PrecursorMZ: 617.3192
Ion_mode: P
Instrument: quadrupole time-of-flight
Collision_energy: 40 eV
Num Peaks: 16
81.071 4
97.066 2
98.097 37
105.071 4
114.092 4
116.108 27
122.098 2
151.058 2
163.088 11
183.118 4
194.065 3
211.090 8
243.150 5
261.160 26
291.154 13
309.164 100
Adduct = [2M+H]+
Formula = C16H24N2O2S
Groups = alcohol, urea, thioether, benzene ring
Smiles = CSCc1cccc(CNC(=O)NC2CCC(O)CC2)c1
Name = 3-({3-[(methylsulfanyl)methyl]phenyl}methyl)-1-[(1r,4r)-4-hydroxycyclohexyl]urea
